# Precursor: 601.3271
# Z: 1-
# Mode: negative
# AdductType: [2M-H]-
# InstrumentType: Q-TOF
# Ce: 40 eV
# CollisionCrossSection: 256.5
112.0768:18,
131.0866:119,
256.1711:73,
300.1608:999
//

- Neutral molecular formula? C18H23NO3
- Resolved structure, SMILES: O=C(O)C1CC(c2ccccc2)CN(C(=O)C2CCCC2)C1
